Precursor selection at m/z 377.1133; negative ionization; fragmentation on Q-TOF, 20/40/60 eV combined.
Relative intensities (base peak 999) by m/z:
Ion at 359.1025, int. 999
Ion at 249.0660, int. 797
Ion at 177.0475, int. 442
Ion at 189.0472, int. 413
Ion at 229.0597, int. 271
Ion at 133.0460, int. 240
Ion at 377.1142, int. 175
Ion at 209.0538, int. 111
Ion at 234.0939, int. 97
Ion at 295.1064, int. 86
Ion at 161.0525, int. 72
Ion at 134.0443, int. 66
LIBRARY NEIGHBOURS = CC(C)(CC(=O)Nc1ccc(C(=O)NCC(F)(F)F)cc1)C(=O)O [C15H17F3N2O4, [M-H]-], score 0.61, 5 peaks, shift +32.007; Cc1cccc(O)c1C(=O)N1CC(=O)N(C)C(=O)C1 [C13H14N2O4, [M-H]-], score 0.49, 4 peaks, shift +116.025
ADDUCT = [M-H]-
CANDIDATE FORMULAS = C16H18F4N2O4 (+0.8 ppm), C13H23Cl2F3N4O (+1.3 ppm), C21H21ClF2O2 (+2.0 ppm), C12H14F4N8O2 (+7.9 ppm); 141 CHNOPSFCl formulas within 10 ppm
FORMULA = C16H18F4N2O4
FRAGMENTS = 359.1025 C16H15F4N2O3-; 249.0660 C10H9F4N2O-; 229.0597 C10H8F3N2O-; 189.0472 C10H6FN2O-; 177.0475 C9H6FN2O-
SMILES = Cc1c(F)cc(C(=O)NCC(F)(F)F)cc1NC(=O)CC(C)(C)C(=O)O
